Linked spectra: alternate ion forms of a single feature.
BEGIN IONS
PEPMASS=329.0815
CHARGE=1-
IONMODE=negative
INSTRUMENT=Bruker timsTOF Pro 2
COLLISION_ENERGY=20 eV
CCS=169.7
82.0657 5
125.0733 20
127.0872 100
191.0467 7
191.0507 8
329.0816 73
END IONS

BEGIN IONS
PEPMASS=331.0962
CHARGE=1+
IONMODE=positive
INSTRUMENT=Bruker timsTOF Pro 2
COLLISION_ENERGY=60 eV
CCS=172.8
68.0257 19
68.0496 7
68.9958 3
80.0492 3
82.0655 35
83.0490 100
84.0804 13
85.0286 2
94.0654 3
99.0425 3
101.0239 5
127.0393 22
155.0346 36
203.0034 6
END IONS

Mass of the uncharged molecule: 330.0888 from 329.0815 as [M-H]-, 330.0889 from 331.0962 as [M+H]+.
1. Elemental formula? C13H18N2O6S
2. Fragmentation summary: from the [M-H]- precursor, 191.0507 C6H11N2O3S-, 127.0872 C6H11N2O-, 125.0733 C6H9N2O-, 82.0657 C5H8N-
3. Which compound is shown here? methyl 4-[(4-carbamoylpiperidin-1-yl)sulfonyl]-5-methylfuran-2-carboxylate
4. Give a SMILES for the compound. COC(=O)c1cc(S(=O)(=O)N2CCC(C(N)=O)CC2)c(C)o1
